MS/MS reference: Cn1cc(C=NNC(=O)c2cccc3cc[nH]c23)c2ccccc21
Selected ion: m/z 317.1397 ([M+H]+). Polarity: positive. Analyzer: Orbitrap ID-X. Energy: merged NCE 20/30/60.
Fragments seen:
high	142.0524 [C9H6N2+]	144.0442 [C9H6NO+]	157.0759 [C10H9N2+]	317.1396 [C19H17N4O+]
mid	116.0492 [C8H6N+]	130.0650 [C9H8N+]	134.0599	158.0838 [C10H10N2+]	174.1025 [C10H12N3+]	200.0817 [C11H10N3O+]
low	132.0806 [C9H10N+]	186.0662 [C10H8N3O+]
